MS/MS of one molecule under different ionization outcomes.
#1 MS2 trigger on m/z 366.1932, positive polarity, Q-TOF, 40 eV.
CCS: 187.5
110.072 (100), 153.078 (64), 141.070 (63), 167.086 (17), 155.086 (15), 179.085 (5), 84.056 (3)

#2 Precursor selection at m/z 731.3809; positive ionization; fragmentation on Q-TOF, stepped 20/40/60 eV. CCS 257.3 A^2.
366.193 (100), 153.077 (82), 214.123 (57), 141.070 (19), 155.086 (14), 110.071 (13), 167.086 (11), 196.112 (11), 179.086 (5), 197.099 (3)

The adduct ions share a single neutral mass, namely 365.1859 from 366.1932 as [M+H]+, 365.1868 from 731.3809 as [2M+H]+.
Q: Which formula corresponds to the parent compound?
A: C20H23N5O2
Q: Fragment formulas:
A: from the [2M+H]+ precursor, 366.193 C20H24N5O2+, 214.123 C14H16NO+, 155.086 C12H11+, 153.077 C6H9N4O+, 141.070 C11H9+
Q: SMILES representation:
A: CC(NC(=O)N1CC(OCc2cccc3ccccc23)C1)c1nncn1C
